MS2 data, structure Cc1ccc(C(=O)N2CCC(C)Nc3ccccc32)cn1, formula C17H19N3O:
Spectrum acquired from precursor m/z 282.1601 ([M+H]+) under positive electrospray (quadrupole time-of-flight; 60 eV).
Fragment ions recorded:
#1 65.039[20]
#2 67.055[10]
#3 77.039[11] C6H5+
#4 78.034[16] C5H4N+
#5 92.050[100] C6H6N+
#6 93.058[70] C6H7N+
#7 94.066[90] C6H8N+
#8 119.061[91] C7H7N2+
#9 120.045[12] C7H6NO+
#10 122.061[54] C7H8NO+
#11 132.069[11] C8H8N2+
#12 133.076[13] C8H9N2+
#13 144.081[8] C10H10N+
#14 145.078[11] C9H9N2+
#15 146.084[6] C9H10N2+
#16 147.056[7] C8H7N2O+
#17 147.092[8] C9H11N2+
#18 199.088[10]
#19 210.103[8] C13H12N3+
#20 211.087[12] C13H11N2O+
Ion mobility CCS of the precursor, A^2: 166.9
